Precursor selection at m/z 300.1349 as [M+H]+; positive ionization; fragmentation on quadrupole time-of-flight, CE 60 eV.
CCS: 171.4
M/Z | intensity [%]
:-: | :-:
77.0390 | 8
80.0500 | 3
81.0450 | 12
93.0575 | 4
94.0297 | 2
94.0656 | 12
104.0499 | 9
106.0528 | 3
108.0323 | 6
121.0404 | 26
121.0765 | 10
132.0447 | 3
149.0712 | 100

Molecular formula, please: C16H17N3O3. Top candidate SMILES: Cc1ccc(NC(=O)c2cnn3c2CCCC3)cc1C(=O)O.
